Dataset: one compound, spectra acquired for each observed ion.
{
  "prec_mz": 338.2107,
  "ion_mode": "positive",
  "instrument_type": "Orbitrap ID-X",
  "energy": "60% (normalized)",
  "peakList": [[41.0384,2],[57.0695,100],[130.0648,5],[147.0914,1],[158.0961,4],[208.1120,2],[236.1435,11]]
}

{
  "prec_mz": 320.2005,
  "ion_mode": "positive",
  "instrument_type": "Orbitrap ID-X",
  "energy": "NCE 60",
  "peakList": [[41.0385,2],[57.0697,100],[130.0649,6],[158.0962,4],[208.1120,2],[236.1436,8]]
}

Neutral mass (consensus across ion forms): 337.2034 from 338.2107 as [M+H]+; 337.2038 from 320.2005 as [M+H-H2O]+
Formula: C22H27NO2
Fragments: from the [M+H]+ precursor, 236.1435 C17H18N+; 158.0961 C11H12N+; 57.0695 C4H9+
Smiles: CC(C)(C)C(=O)N1CCCC1C(O)(c1ccccc1)c1ccccc1
